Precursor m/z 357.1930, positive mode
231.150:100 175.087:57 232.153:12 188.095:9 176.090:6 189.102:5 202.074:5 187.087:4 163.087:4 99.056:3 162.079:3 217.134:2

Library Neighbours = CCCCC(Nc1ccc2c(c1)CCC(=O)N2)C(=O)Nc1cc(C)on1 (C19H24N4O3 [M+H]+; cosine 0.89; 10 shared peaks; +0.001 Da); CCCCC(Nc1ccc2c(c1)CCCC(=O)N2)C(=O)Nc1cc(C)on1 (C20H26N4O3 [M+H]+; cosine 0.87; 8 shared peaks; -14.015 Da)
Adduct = [M+H]+
Formula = C19H24N4O3
Fragments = 231.150 C14H19N2O+; 202.074 C11H10N2O2+; 189.102 C11H13N2O+; 188.095 C11H12N2O+; 175.087 C10H11N2O+
Smiles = CCCCC(Nc1ccc2c(c1)NC(=O)CC2)C(=O)Nc1cc(C)on1
Name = N-(5-methyl-1,2-oxazol-3-yl)-2-[(2-oxo-1,2,3,4-tetrahydroquinolin-7-yl)amino]hexanamide
Instrument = Bruker timsTOF Pro 2
Collision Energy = 40 eV
Ccs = 193.8
